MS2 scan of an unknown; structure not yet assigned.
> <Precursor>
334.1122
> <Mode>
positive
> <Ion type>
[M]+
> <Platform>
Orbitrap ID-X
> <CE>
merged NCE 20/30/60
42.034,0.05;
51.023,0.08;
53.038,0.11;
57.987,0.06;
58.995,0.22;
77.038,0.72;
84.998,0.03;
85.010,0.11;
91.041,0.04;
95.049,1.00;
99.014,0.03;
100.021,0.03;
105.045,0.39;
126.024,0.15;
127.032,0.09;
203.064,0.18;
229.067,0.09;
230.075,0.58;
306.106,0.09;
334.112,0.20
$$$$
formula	C18H16N5S+
name	Thiazolyl Blue cation
smiles	Cc1nc(-[n+]2nc(-c3ccccc3)nn2-c2ccccc2)sc1C
